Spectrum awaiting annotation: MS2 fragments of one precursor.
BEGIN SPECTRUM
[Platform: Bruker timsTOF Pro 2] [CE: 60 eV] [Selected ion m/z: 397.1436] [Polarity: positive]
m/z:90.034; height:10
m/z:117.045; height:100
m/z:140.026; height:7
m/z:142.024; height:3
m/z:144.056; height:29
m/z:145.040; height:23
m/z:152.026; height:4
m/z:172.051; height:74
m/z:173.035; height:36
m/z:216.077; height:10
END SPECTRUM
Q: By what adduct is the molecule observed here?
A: [M+H]+
Q: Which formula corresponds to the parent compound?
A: C21H21ClN4O2
Q: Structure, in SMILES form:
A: CC1(C)CN(c2ccc(Cl)cc2)CCN1C(=O)c1coc(-c2cccnc2)n1
Q: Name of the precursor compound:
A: 4-(4-chlorophenyl)-2,2-dimethyl-1-[2-(pyridin-3-yl)-1,3-oxazole-4-carbonyl]piperazine
